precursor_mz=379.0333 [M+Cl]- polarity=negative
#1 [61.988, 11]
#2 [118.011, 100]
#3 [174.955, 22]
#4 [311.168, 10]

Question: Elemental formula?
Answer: C14H14F2N2O4S
Question: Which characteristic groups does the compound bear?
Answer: sulfonamide; benzene ring
Question: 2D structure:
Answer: O=S(=O)(NCc1cc(C(F)F)on1)c1ccc2c(c1)CCCO2
Question: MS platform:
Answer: Orbitrap ID-X
Question: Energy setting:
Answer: NCE 20
